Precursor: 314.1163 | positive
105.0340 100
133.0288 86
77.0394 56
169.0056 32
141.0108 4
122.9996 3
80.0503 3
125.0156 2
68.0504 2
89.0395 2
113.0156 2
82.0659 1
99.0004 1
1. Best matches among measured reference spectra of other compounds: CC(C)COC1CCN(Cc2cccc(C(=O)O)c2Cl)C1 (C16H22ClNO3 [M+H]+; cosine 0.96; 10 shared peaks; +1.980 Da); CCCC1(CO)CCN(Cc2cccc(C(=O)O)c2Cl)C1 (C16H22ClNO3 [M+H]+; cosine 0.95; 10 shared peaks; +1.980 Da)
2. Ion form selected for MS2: [M+H]+
3. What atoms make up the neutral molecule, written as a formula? C15H20ClNO4
4. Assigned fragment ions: 169.0056 C8H6ClO2+; 141.0108 C7H6ClO+; 133.0288 C8H5O2+; 105.0340 C7H5O+; 77.0394 C6H5+
5. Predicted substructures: carboxylic acid, methoxy, tertiary amine, benzene ring, pyrrolidine, aryl chloride
6. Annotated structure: COCC1CC(OC)CN1Cc1cccc(C(=O)O)c1Cl
7. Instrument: Bruker timsTOF Pro 2
8. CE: 60 eV
9. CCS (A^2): 166.0
